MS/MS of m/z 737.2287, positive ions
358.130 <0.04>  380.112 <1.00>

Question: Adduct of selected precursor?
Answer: [2M+Na]+
Question: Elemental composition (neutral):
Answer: C19H19NO6
Question: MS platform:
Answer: Bruker timsTOF Pro 2
Question: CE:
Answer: 20 eV
Question: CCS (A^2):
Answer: 257.3
